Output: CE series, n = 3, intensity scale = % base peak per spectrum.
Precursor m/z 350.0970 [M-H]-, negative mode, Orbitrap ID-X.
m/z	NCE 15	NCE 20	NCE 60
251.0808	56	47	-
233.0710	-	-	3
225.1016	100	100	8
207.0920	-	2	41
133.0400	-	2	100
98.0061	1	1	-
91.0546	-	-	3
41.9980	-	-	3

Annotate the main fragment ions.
207.0920 C14H11N2-; 133.0400 C7H5N2O-
Give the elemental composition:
C19H17N3O2S
Deduced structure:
Cc1ccccc1C(=O)Nc1ccccc1NC(=O)Nc1cccs1
